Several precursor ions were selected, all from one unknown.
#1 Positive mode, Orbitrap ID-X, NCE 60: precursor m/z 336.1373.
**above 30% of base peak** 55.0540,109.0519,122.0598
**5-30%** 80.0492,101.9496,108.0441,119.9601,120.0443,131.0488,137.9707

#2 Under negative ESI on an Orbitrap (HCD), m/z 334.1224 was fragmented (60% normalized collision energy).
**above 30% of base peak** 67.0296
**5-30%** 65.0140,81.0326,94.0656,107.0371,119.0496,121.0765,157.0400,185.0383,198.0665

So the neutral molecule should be 335.1300 from 336.1373 as [M+H]+, 335.1297 from 334.1224 as [M-H]-.
1. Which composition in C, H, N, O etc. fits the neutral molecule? C16H21N3O3S
2. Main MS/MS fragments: from the [M-H]- precursor, 185.0383 C7H9N2O2S-; 121.0765 C7H9N2-; 107.0371 C6H5NO-; 94.0656 C6H8N-; 67.0296 C3H3N2-
3. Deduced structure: CC(C)Oc1ccccc1NS(=O)(=O)c1ccnn1C1CCC1
